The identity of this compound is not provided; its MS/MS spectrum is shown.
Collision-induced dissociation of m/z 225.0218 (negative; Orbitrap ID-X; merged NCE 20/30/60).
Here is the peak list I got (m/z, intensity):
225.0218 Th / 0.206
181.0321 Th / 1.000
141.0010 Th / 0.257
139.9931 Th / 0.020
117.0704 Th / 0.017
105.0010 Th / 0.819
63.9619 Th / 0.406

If [M-H]- is correct, the neutral compound is 225.0218 + 1.0073 = 226.0291 Da.
Candidate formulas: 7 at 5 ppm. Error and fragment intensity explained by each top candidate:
C5H11ClN4O2S -0.2 ppm, 49%
C7H8F2O6 +0.8 ppm, 0%
C11H11FS2 +2.0 ppm, 1%
C13H7ClN2 -3.1 ppm, 0%
C10H10O4S -4.0 ppm, 100%
Note: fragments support C10H10O4S best. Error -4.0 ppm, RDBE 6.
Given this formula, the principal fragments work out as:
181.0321 C9H9O2S-, loss of carbon dioxide (CO2)
141.0010 C6H5O2S-, loss of C4H4O2
105.0010 C3H5O2S-, loss of C7H4O2
63.9619 O2S-, loss of C10H9O2
Q: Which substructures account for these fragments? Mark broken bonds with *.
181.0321 *c1ccc(S(=O)(=O)C2CC2)cc1
141.0010 *c1ccc(S(*)(=O)=O)cc1
105.0010 *S(=O)(=O)C1CC1
So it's O=C(O)c1ccc(S(=O)(=O)C2CC2)cc1, which fits C10H10O4S.
